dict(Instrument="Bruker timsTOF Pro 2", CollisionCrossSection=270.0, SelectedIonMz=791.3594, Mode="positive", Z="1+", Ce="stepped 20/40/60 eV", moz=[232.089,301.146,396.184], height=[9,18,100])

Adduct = [2M+H]+
Neutral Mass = 395.1758
Precursor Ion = C42H45F2N10O4+
Fragments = 301.146 C16H18FN4O+
Formula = C21H22FN5O2
Rdbe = 13
Smiles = CCCc1nc(C(=O)N2CCC(Oc3cccnc3)C2)nn1-c1ccccc1F
